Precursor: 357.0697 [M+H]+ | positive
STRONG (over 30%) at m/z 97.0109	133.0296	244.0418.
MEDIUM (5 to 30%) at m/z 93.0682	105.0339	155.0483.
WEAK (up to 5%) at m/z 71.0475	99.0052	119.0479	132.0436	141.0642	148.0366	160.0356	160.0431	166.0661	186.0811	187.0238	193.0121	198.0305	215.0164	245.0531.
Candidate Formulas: C21H9F5 (-0.1 ppm), C15H18Cl2N4S (-1.4 ppm), C13H16F3O6P (-3.5 ppm), C18H16N2O2S2 (-8.1 ppm), C13H19F2O5PS (-9.7 ppm); 150 CHNOPSFCl formulas within 10 ppm
Formula: C18H16N2O2S2
Fragments: 244.0418 C13H10NO2S+; 133.0296 C8H5O2+; 97.0109 C5H5S+
Smiles: c1ccsc1CNC(=O)c1cccc(C(=O)NCc2cccs2)c1
Name: N1,N3-bis[(thiophen-2-yl)methyl]benzene-1,3-dicarboxamide
Instrument: Bruker timsTOF Pro 2
Collision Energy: 40 eV
Ccs: 194.6
